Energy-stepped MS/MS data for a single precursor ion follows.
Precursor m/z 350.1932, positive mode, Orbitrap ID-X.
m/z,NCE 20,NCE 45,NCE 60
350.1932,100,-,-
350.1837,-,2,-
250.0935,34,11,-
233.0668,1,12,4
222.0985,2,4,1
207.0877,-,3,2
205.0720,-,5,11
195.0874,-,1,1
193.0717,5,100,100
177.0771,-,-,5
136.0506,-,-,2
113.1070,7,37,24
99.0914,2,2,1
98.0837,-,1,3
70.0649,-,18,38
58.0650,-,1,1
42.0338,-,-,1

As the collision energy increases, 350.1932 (C15H24N7O3+) gives way to 193.0717 (C8H9N4O2+) as the dominant ion.
{"adduct": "[M+H]+", "fragments": "250.0935 C10H12N5O3+; 233.0668 C10H9N4O3+; 205.0720 C9H9N4O2+; 193.0717 C8H9N4O2+; 113.1070 C6H13N2+; 70.0649 C4H8N+", "formula": "C15H23N7O3", "smiles": "CN1CCN(Cc2nc3c(c(=O)n(C)c(=O)n3C)n2CC(N)=O)CC1"}
